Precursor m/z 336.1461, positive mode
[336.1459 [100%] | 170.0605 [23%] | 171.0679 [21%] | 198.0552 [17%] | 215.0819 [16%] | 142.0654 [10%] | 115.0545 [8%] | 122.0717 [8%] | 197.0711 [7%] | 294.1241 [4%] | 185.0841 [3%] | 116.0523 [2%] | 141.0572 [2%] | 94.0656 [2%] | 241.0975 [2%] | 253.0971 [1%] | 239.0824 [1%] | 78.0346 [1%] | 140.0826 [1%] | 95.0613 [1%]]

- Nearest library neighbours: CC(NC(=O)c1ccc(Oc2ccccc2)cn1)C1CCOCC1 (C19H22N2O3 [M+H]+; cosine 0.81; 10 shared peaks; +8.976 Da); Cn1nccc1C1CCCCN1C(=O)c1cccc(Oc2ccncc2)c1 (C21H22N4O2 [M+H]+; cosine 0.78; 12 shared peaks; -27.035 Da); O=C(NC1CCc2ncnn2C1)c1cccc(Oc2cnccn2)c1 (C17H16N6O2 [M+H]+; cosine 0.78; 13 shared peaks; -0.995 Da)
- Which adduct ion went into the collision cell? [M+H]+
- Candidate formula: C18H17N5O2
- Calc. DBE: 13
- Which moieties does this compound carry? amide, benzene ring, pyridine
- Assigned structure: O=C(NC1CCc2ncnn2C1)c1cccc(Oc2ccncc2)c1
- State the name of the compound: 3-(pyridin-4-yloxy)-N-{5H,6H,7H,8H-[1,2,4]triazolo[1,5-a]pyridin-6-yl}benzamide
- Instrument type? Bruker timsTOF Pro 2
- Energy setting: stepped 20/40/60 eV
- Collision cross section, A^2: 188.7
